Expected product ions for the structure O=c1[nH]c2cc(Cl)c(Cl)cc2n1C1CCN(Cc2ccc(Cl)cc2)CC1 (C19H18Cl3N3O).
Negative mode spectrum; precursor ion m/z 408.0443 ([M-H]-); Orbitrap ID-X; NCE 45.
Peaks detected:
msms <- data.frame(productMz = c(199.9545, 200.9624, 226.9779, 282.0208, 408.0443),
  int = c(18, 100, 6, 4, 16),
  ion = c(NA, "C7H3Cl2N2O-", "C9H5Cl2N2O-", "C12H10Cl2N3O-", "C19H17Cl3N3O-"))
